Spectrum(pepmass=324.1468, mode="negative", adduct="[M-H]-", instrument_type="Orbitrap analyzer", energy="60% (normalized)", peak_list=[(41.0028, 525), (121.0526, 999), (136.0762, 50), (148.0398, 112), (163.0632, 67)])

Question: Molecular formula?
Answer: C17H19N5O2
Question: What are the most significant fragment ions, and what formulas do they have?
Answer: 148.0398 C8H6NO2-, 136.0762 C8H10NO-, 41.0028 C2HO-
Question: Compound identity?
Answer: 3-({IMIDAZO[1,2-A]PYRAZIN-3-YL}AMINO)-N-(4-METHOXY-2-METHYLPHENYL)PROPANAMIDE
Question: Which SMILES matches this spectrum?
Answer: COc1ccc(NC(=O)CCNc2cnc3cnccn23)c(C)c1
